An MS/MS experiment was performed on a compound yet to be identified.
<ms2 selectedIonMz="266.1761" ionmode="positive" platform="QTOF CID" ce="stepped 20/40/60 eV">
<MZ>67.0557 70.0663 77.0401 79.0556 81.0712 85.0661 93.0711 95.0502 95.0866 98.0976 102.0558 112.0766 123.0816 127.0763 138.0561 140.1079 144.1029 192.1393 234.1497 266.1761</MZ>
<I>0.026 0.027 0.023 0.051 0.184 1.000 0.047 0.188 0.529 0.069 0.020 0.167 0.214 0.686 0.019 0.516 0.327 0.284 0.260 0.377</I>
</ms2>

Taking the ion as [M+H]+, the neutral mass is 266.1761 - 1.0073 = 265.1688 Da.
Tolerance 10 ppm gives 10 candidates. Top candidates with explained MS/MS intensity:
C8H23N7OS +1.3 ppm, 75%
C15H23NO3 +3.9 ppm, 100%
C9H24N5O2P +7.8 ppm, 88%
C8H20FN7O2 +9.7 ppm, 91%
best_formula=C15H23NO3 ppm_error=+3.9 rdbe=5
Fragment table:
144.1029 C7H14NO2+, loss of C8H10O
140.1079 C8H14NO+, loss of C7H10O2
127.0763 C7H11O2+, loss of C8H13NO
95.0866 C7H11+, loss of C8H13NO3
85.0661 C5H9O+, loss of C10H15NO2
Confirmed: COC(=O)CC(NC(=O)CC1=CCCCC1)C1CC1 (C15H23NO3).
